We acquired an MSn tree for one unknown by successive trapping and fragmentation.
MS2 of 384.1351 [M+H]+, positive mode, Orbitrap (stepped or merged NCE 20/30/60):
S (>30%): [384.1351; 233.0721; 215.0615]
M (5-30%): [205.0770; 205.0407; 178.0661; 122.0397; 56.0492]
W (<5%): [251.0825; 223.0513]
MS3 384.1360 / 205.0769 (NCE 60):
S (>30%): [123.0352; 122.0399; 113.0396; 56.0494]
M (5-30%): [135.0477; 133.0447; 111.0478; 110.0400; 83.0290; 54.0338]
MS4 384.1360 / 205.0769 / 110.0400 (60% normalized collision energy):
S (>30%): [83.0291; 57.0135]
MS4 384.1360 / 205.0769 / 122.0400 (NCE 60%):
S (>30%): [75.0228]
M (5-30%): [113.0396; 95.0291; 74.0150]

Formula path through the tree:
C20H19FN3O4+, minus C9H9NO3 gives C11H10FN2O+
formula	C20H18FN3O4
smiles	CCOc1cn(-c2ccc(F)cc2)nc1C(=O)Nc1ccc2c(c1)OCCO2
